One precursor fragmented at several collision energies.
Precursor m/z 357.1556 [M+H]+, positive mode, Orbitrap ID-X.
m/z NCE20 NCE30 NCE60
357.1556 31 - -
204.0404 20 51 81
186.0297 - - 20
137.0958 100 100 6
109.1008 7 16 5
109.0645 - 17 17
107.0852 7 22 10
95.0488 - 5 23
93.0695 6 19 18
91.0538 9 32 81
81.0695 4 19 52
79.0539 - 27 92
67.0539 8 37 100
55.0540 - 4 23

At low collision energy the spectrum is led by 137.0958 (C9H13O+); at high energy, 67.0539 (C5H7+) takes over.
1. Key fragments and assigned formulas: 204.0404 C9H6N3O3+; 186.0297 C9H4N3O2+; 137.0958 C9H13O+; 109.1008 C8H13+; 109.0645 C7H9O+; 107.0852 C8H11+; 95.0488 C6H7O+; 93.0695 C7H9+
2. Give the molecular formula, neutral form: C18H20N4O4
3. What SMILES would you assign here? Cc1cc(C(=O)NC2C3CCOC3C23CCC3)nc2[nH]c(=O)[nH]c(=O)c12
